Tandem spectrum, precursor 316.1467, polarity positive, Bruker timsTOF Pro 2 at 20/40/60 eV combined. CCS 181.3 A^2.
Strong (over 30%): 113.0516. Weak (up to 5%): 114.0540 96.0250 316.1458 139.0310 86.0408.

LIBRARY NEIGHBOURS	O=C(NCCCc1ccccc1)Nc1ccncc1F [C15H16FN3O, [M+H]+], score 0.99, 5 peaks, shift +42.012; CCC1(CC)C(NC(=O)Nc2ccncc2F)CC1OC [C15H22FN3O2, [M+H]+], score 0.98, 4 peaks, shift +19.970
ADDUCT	[M+H]+
FORMULA	C17H18FN3O2
NAME	1-[(2-cyclobutoxyphenyl)methyl]-3-(3-fluoropyridin-4-yl)urea
SMILES	O=C(NCc1ccccc1OC1CCC1)Nc1ccncc1F
